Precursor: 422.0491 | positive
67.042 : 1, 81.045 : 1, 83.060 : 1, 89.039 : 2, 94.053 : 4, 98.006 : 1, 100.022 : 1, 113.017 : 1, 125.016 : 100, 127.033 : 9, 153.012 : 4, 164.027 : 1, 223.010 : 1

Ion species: [M+H]+
Top-ranked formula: C19H17Cl2N3O2S
Ion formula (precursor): C19H18Cl2N3O2S+
Top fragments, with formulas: 127.033 C5H7N2S+; 125.016 C7H6Cl+; 94.053 C5H6N2+
Loss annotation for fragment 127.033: C14H11Cl2NO2
Candidate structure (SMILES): O=C(CSc1ncc(CO)n1Cc1ccc(Cl)cc1)Nc1cccc(Cl)c1
Instrument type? Orbitrap ID-X
CE: NCE 60%
